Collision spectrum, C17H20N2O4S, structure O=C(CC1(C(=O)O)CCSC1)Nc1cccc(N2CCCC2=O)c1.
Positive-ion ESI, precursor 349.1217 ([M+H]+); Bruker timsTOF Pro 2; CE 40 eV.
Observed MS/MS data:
strong (>30%): 177.103
medium (5-30%): 85.012 99.027 145.033 159.093 160.075 203.083 227.117
weak (<5%): 101.042 127.022 201.103 267.113
Ion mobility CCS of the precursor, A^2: 178.9
